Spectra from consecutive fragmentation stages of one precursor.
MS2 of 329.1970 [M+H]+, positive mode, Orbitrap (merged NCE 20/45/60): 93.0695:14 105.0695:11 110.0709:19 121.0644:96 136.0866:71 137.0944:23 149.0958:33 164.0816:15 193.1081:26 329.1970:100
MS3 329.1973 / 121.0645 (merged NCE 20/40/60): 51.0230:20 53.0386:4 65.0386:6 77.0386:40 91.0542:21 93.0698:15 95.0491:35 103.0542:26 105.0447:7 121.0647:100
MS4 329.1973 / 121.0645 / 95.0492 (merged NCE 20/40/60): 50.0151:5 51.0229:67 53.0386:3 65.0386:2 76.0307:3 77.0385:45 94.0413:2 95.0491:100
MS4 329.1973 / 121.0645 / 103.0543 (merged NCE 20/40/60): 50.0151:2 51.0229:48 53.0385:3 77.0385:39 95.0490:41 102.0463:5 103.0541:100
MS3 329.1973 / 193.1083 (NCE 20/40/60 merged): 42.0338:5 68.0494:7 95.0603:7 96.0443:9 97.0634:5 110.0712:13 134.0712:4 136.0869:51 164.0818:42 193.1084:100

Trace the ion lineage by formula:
C18H25N4O2+, minus C10H16N4O gives C8H9O+, minus C2H2 gives C6H7O+
C18H25N4O2+, minus C10H16N4O gives C8H9O+, minus H2O gives C8H7+
C18H25N4O2+, minus C9H12O gives C9H13N4O+
1. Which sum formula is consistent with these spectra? C18H24N4O2
2. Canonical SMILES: O=C(NCCc1ccccc1OCC)C1CCc2nc(C)nn2C1
